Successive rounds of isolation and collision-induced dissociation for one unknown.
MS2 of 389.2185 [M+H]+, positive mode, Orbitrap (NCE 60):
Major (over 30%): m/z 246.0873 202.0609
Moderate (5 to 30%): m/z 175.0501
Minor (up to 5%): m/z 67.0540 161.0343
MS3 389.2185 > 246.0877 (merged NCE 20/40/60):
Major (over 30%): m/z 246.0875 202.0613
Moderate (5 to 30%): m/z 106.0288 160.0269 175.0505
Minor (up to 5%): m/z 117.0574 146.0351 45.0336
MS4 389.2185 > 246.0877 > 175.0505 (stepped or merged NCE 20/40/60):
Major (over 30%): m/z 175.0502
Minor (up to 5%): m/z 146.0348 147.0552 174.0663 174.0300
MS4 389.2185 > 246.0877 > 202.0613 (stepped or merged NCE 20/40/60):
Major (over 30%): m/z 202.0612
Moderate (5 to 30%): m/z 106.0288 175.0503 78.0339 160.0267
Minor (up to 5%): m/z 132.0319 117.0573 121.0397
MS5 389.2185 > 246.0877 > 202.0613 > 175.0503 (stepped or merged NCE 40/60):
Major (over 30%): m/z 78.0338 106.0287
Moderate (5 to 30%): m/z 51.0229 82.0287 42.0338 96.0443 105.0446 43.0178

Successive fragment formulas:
C20H29N4O4+ -(C8H17NO)-> C12H12N3O3+ -(C3H5NO)-> C9H7N2O2+
C20H29N4O4+ -(C8H17NO)-> C12H12N3O3+ -(C2H4O)-> C10H8N3O2+ -(CHN)-> C9H7N2O2+
Neutral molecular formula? C20H28N4O4. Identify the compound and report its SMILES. C1CCCCCC1(O)CNC(=O)Nc1ccc2nc(N3CCOCC3)oc2c1. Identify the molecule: 1-[(1-hydroxycycloheptyl)methyl]-3-[2-(morpholin-4-yl)-1,3-benzoxazol-6-yl]urea.
